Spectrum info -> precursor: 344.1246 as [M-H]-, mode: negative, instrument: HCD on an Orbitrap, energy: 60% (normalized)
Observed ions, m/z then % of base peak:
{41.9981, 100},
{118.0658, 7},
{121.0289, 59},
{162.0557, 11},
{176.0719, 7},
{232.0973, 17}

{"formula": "C17H19N3O5", "smiles": "CC1(c2cccc(C(=O)N3CC4COCC(C3)O4)c2)NC(=O)NC1=O"}
